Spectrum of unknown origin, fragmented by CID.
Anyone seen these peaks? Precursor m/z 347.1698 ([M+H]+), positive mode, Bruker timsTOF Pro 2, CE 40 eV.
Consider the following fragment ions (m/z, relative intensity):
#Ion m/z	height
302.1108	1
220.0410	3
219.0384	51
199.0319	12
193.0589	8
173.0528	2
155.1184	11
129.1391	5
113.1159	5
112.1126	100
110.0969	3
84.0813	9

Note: [M+H]+ assumed; M = 347.1698 - 1.0073 = 346.1625 Da.
Note: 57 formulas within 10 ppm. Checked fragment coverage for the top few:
C15H21F3N4O2 +2.5 ppm, 95%
C13H18N10O2 +3.2 ppm, 89%
C13H26N6OS2 +4.5 ppm, 90%
C15H21F3N4O2 explains the most fragment signal, so it is taken as the formula (+2.5 ppm, 6 rings plus double bonds).
Fragments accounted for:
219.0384 C8H6F3N2O2+, loss of C7H16N2
199.0319 C8H5F2N2O2+, loss of C7H17FN2
193.0589 C7H8F3N2O+, loss of C8H14N2O
155.1184 C8H15N2O+, loss of C7H7F3N2O
129.1391 C7H17N2+, loss of C8H5F3N2O2
112.1126 C7H14N+, loss of C8H8F3N3O2
84.0813 C5H10N+, loss of C10H12F3N3O2; tetrahydropyridinium (piperidine type)
Fragment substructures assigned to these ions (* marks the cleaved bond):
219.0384 *C(=O)Nc1cnc(C(F)(F)F)cc1OC
193.0589 *Nc1cnc(C(F)(F)F)cc1OC
155.1184 *C(=O)NC1CCN(CC)CC1
129.1391 *NC1CCN(CC)CC1
The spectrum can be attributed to 3-(1-ethylpiperidin-4-yl)-1-[4-methoxy-6-(trifluoromethyl)pyridin-3-yl]urea, C15H21F3N4O2, CCN1CCC(NC(=O)Nc2cnc(C(F)(F)F)cc2OC)CC1.
